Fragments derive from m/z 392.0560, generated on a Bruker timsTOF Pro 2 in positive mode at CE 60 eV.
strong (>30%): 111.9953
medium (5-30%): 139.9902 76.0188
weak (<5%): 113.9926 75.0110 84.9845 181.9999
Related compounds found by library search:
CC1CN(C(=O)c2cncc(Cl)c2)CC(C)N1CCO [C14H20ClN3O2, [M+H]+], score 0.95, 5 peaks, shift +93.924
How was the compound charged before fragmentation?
[M+H]+
Which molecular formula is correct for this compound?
C14H13ClF3N5OS
Assign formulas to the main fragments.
139.9902 C6H3ClNO+, 111.9953 C5H3ClN+
Key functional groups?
amide; pyridine; trifluoromethyl; aryl chloride
Report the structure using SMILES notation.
C1CCN(C(=O)c2cncc(Cl)c2)CCN1c1nnc(C(F)(F)F)s1
Name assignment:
1-(5-chloropyridine-3-carbonyl)-4-[5-(trifluoromethyl)-1,3,4-thiadiazol-2-yl]-1,4-diazepane
